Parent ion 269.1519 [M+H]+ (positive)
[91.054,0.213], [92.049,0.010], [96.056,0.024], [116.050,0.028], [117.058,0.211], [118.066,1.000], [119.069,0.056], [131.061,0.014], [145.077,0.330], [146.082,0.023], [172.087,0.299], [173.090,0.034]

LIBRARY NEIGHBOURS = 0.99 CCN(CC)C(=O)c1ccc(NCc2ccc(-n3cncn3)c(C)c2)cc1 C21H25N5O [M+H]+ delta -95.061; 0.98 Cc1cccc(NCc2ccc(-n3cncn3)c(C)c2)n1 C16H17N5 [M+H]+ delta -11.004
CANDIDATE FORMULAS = C13H21ClN4 (-3.2 ppm), C14H16N6 (+3.7 ppm), C18H20O2 (-6.4 ppm); 20 CHNOPSFCl formulas within 10 ppm
FORMULA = C14H16N6
FRAGMENTS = 172.087 C10H10N3+; 118.066 C8H8N+; 117.058 C8H7N+; 91.054 C7H7+
GROUPS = benzene ring; pyrazole
SMILES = c1cc(-n2cncn2)c(C)cc1CNc1ccnn1C
NAME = 1-methyl-N-{[3-methyl-4-(1H-1,2,4-triazol-1-yl)phenyl]methyl}-1H-pyrazol-5-amine
INSTRUMENT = Bruker timsTOF Pro 2
COLLISION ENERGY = 40 eV
CCS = 173.5
